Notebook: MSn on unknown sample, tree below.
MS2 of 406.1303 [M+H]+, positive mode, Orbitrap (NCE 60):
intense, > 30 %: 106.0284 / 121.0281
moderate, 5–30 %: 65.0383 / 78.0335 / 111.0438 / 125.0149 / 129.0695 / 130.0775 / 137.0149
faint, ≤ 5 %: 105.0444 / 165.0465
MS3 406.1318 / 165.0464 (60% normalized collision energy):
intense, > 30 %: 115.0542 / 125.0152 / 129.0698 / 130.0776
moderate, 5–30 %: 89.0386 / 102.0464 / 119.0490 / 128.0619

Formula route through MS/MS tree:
C23H21ClN3O2+, minus C13H11N3O2 gives C10H10Cl+
{"formula": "C23H20ClN3O2", "smiles": "O=C(NCC1(c2ccc(Cl)cc2)CC1)c1ccc(NC(=O)c2ccncc2)cc1"}
